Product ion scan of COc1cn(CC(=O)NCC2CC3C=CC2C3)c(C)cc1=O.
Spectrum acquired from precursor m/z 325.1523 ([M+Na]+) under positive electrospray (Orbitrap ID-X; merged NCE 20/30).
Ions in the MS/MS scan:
325.1522  40 [C17H22N2NaO3+]; 259.1050  100 [C12H16N2NaO3+]; 202.0475  9 [C9H9NNaO3+]; 161.0447  7 [C7H8NNaO2+]
